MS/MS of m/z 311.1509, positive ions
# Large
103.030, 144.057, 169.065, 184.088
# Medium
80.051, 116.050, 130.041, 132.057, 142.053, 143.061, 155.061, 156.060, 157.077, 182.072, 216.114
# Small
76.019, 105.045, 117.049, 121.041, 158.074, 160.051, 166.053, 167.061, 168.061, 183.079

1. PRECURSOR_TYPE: [M+H]+
2. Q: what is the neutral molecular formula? C17H18N4O2
3. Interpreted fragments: 184.088 C11H10N3+; 144.057 C8H6N3+; 103.030 C6H3N2+
4. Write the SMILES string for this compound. COC1CC(COc2cccnc2)N(c2cccc(C#N)n2)C1
5. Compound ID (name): 6-[(2S,4R)-4-methoxy-2-[(pyridin-3-yloxy)methyl]pyrrolidin-1-yl]pyridine-2-carbonitrile
6. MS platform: Bruker timsTOF Pro 2
7. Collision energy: 60 eV
8. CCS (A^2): 168.5
